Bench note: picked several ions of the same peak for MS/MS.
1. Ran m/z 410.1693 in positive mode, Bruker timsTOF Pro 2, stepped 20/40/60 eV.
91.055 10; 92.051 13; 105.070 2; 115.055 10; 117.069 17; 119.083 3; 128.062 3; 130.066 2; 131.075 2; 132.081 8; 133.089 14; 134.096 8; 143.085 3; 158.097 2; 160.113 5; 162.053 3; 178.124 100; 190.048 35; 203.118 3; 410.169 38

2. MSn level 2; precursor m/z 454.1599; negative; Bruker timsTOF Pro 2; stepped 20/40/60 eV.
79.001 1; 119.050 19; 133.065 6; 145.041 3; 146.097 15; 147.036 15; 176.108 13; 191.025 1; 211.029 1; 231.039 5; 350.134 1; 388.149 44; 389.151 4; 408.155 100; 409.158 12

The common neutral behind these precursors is 409.1620 from 410.1693 as [M+H]+; 409.1617 from 454.1599 as [M+HCOO]-.
1. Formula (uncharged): C20H22F3N3O3
2. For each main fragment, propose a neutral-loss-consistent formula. from the [M+HCOO]- precursor, 408.155 C20H21F3N3O3-, 176.108 C11H14NO-, 146.097 C10H12N-, 133.065 C9H9O-, 119.050 C8H7O-
3. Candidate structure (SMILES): CC1(c2ccccc2)CN(C(=O)NCc2cccnc2OCC(F)(F)F)CCO1
